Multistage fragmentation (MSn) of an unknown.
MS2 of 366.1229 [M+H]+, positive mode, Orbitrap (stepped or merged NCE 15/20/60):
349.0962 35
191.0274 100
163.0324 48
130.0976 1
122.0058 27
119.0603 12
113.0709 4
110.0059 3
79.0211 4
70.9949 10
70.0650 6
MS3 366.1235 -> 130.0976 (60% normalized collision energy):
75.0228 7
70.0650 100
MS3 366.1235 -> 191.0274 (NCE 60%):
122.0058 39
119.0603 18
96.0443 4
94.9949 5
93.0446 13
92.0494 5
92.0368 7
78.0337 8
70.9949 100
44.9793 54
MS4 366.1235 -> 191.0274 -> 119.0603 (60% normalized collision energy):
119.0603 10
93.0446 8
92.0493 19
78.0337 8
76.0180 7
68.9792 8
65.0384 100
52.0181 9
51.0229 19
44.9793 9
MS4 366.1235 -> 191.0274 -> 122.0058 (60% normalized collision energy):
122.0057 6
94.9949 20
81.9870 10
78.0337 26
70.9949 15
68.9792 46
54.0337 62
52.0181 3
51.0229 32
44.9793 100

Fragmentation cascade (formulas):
C15H20N5O4S+ -(C10H8N2O3S)-> C5H12N3O+
C15H20N5O4S+ -(C6H13N3O3)-> C9H7N2OS+
Q: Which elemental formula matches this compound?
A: C15H19N5O4S
Q: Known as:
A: EiM08-09953
Q: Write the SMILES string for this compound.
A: Cc1nc(-n2cccc2)sc1C(=O)NC(CCCNC(N)=O)C(=O)O
